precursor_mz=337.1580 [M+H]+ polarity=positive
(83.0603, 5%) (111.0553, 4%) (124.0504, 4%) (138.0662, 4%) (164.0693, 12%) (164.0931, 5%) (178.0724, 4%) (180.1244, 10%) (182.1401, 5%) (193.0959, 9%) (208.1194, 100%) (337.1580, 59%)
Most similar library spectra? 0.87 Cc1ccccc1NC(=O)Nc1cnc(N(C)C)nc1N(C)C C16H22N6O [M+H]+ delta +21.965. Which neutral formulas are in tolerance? C15H18F2N6O (-0.9 ppm), C25H20O (-2.1 ppm), C11H25N6O2PS (+3.0 ppm), C14H22F2N2O5 (+3.1 ppm), C12H24F4N2O2S (+3.8 ppm); 24 CHNOPSFCl formulas within 5 ppm. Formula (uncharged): C15H18F2N6O. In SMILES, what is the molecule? N(C)(C)c1ncc(NC(=O)Nc2cc(F)cc(F)c2)c(N(C)C)n1. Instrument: Orbitrap ID-X, MSn scans merged into one pseudo-MS2. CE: stepped or merged NCE 20/30/40/45/60.
